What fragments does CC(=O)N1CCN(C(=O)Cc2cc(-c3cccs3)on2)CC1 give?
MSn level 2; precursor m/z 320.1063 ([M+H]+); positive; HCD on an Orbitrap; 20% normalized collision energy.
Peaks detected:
87.0916:303[C4H11N2+] 129.1022:241[C6H13N2O+] 164.0165:27[C8H6NOS+] 192.0114:268[C9H6NO2S+] 278.0961:999[C13H16N3O2S+] 320.1063:408[C15H18N3O3S+]
